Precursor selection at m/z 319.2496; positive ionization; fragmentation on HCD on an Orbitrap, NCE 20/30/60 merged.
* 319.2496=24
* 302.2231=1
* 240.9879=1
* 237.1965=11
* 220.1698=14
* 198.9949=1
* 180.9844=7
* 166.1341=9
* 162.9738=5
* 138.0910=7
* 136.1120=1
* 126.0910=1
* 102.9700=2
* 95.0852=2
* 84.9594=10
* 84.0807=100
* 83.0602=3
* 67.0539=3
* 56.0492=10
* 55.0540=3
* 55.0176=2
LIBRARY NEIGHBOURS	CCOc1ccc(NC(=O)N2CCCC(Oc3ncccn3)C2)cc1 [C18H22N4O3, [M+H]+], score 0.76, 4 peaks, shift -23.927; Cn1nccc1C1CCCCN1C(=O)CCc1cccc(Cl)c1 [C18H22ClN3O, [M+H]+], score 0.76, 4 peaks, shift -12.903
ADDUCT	[M+H]+
NEUTRAL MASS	318.2420
FORMULA	C18H30N4O
GROUPS	amide; primary amine; pyrrolidine; imidazole
SMILES	Cc1nccn1CC1CCCN1C(=O)CC1(CN)CCCCC1
